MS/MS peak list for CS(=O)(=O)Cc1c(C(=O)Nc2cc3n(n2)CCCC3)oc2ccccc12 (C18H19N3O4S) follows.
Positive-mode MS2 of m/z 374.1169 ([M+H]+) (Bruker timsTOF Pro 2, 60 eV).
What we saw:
91.0548 70 C7H7+
103.0548 299 C8H7+
122.0356 380 C5H4N3O+
131.0498 352 C9H7O+
147.0447 74 C9H7O2+
148.0513 254 C7H6N3O+
148.0875 238 C8H10N3+
159.0446 999 C10H7O2+
164.0827 668 C8H10N3O+
176.0827 387
266.1293 374 C16H16N3O+
276.1139 113 C17H14N3O+
Collision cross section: 188.4
